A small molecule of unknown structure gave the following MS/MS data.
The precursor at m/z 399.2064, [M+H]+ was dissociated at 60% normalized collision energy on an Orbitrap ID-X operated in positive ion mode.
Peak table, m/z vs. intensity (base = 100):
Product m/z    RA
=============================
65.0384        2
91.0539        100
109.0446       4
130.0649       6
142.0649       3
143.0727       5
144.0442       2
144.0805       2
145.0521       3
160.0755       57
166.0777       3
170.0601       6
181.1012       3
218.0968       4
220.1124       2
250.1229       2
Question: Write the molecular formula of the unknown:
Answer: C26H26N2O2
Question: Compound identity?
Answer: TRPM8 antagonist 2
Question: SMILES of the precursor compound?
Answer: COC(=O)C(Cc1c[nH]c2ccccc12)N(Cc1ccccc1)Cc1ccccc1
